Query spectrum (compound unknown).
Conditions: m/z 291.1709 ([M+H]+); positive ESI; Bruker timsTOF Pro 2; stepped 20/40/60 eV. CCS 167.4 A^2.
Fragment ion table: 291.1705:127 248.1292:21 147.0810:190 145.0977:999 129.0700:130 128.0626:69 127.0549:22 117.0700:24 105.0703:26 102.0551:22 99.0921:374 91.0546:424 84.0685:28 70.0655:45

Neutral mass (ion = [M+H]+): 291.1709 - 1.0073 = 290.1636 Da.
Entry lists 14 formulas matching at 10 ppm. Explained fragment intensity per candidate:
C13H23FN2O4 -1.9 ppm, 63%
C16H22N2O3 +2.0 ppm, 100%
C10H23N6O2P +5.6 ppm, 85%
C9H19FN8O2 +7.3 ppm, 99%
Equal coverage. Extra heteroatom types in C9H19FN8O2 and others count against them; C16H22N2O3 stands (+2.0 ppm, RDBE 7).
Fragment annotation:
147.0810 C10H11O+, loss of C6H12N2O2
145.0977 C6H13N2O2+, loss of C10H10O
129.0700 C10H9+, loss of C6H14N2O3
128.0626 C10H8+, loss of C6H15N2O3
99.0921 C5H11N2+, loss of C11H12O3
91.0546 C7H7+, loss of C9H16N2O3; benzyl/tropylium
70.0655 C4H8N+, loss of C12H15NO3
Parts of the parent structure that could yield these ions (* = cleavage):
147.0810 *C(=O)CCCc1ccccc1
145.0977 *N1CCN(CC(=O)O)CC1
99.0921 *CN1CCN(*)CC1
91.0546 *Cc1ccccc1
Record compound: 2-[4-(4-phenylbutanoyl)piperazin-1-yl]acetic acid [C16H22N2O3] O=C(O)CN1CCN(C(=O)CCCc2ccccc2)CC1
